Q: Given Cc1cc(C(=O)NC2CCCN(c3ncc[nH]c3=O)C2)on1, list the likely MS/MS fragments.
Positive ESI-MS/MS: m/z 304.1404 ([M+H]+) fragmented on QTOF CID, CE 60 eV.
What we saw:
30-100%	80.050	82.029	97.040	124.051	136.051	150.067
5-30%	69.045	79.029	81.045	82.066	84.081	94.040	95.025	95.060	105.046	110.025	112.051	122.072	123.056	178.098
CCS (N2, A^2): 170.2
